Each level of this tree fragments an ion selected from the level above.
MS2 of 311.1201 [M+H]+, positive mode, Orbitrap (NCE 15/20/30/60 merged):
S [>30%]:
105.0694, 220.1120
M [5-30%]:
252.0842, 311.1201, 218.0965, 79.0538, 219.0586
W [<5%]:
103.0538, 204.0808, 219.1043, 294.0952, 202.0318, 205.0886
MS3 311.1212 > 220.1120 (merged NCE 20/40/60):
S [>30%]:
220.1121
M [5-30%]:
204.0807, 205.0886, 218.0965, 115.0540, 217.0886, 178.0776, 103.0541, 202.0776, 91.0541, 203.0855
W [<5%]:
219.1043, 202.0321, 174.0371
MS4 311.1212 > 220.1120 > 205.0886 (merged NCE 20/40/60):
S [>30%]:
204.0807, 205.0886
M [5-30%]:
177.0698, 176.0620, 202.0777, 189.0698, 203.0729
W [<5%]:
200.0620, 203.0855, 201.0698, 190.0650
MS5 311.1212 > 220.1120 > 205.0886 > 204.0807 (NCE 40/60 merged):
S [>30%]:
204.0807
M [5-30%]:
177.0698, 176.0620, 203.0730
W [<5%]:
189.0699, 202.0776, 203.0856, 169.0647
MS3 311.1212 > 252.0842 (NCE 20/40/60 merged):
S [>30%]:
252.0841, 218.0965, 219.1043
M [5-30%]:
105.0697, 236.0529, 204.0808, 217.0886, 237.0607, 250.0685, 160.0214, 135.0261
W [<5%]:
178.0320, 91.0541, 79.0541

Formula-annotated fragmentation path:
C18H19N2OS+ -(C2H5NOS)-> C16H14N+ -(CH3)-> C15H11N+ -(H)-> C15H10N+
C18H19N2OS+ -(C2H5NO)-> C16H14NS+
{"formula": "C18H18N2OS", "name": "2-((1-(2-methylbenzyl)-1H-indol-3-yl)thio)acetamide", "smiles": "c1ccc2c(c1)c(SCC(N)=O)cn2Cc1ccccc1C"}
